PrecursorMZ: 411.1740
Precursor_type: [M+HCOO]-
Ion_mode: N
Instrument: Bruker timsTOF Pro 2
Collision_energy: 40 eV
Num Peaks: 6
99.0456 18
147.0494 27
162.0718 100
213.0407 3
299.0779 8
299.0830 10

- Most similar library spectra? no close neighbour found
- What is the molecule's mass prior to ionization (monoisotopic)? 366.1755
- Molecular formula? C19H24F2N2O3
- What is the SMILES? CC1OCCC12CN(C(=O)NCC1(c3ccc(F)cc3F)CC1)CCO2
